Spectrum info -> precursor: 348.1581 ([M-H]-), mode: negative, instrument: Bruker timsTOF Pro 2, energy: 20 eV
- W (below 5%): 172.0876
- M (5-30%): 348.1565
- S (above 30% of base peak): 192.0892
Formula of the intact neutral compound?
C18H19N7O
Peak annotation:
192.0892 C8H10N5O-
Proposed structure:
CC(C)n1cc(C#N)c(NC(=O)NCc2ncc(-c3ccccc3)[nH]2)n1
